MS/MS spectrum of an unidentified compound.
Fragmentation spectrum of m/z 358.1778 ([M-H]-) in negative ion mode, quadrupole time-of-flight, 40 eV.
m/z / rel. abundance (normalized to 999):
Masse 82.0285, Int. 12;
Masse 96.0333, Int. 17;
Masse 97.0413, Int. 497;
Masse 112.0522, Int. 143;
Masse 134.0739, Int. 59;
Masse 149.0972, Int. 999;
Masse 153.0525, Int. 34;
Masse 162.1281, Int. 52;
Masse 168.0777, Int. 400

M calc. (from [M-H]-): 358.1778 + 1.0073 = 359.1851 Da
Mass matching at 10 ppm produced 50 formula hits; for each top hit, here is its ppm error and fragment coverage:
C12H25N9O2S -0.3 ppm, 100%
C19H25N3O4 +1.6 ppm, 100%
C16H26FN3O5 -1.6 ppm, 100%
C14H26ClN7O2 +4.0 ppm, 100%
Parsimony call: C19H25N3O4 (+1.6 ppm, RDBE 9) beats C12H25N9O2S, which covers the fragments equally but needs more heteroatom kinds.
Fragments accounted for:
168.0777 C7H10N3O2-, loss of C12H14O2
162.1281 C11H16N-, loss of C8H8N2O4
153.0525 C6H7N3O2-, loss of C13H17O2
149.0972 C10H13O-, loss of C9H11N3O3
97.0413 C4H5N2O-, loss of C15H19NO3
Likely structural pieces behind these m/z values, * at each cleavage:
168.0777 *N(C)CC(=O)Nc1cc(C)on1
149.0972 *Oc1ccc(C(C)C)c(C)c1
97.0413 *Nc1cc(C)on1
The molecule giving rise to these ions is Cc1cc(NC(=O)CN(C)C(=O)COc2ccc(C(C)C)c(C)c2)no1 (C19H25N3O4).
